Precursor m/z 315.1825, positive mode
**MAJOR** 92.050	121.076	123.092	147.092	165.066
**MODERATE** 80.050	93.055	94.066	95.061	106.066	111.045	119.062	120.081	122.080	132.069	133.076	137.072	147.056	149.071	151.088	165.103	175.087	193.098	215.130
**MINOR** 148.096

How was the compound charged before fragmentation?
[M+H]+
State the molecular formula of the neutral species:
C17H22N4O2
Resolved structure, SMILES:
Cc1cccnc1N(C)C(=O)C1CCCOC1c1ccnn1C
Which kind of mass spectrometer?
Bruker timsTOF Pro 2
Collision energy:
40 eV
CCS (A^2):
171.6
